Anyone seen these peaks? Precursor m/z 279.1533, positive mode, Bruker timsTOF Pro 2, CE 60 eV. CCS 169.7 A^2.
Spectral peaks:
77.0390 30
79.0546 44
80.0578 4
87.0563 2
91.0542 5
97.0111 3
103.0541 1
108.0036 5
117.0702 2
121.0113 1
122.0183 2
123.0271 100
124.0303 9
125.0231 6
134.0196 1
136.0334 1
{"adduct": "[M+H]+", "formula": "C15H22N2OS", "smiles": "Cc1ccc(SCCNC(=O)NC2CCCC2)cc1"}
